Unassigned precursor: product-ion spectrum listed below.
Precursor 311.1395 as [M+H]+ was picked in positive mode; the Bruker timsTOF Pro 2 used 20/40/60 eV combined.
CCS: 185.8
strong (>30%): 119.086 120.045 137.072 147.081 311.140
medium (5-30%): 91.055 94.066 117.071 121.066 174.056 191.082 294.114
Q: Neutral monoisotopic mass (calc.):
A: 310.1317
Q: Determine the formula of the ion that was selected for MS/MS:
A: C18H19N2O3+
Q: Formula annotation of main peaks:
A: 147.081 C10H11O+, 137.072 C7H9N2O+, 120.045 C7H6NO+, 119.086 C9H11+, 91.055 C7H7+
Q: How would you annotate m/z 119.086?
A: C9H11+
Q: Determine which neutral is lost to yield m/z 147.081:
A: C8H8N2O2
Q: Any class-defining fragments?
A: 91.055 = benzyl/tropylium
Q: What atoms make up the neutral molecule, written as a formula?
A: C18H18N2O3
Q: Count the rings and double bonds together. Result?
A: 11
Q: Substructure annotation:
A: amide; benzene ring
Q: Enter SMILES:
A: Cc1ccc2c(c1)CCC(C(=O)Nc1ccc(C(N)=O)cc1)O2
